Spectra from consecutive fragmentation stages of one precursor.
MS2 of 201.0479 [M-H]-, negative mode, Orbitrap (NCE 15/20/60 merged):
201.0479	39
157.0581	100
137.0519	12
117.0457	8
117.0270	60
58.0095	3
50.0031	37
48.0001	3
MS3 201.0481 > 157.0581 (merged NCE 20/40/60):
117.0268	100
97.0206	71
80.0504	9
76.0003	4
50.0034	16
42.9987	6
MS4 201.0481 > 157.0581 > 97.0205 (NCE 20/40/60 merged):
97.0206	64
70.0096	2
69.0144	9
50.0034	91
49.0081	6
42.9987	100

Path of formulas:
C8H7F2N2O2- -(CO2)-> C7H7F2N2- -(C3H5F)-> C4H2FN2-
Question: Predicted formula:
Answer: C8H8F2N2O2
Question: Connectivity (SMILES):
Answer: O=C(O)c1cn(C2CC2)nc1C(F)F
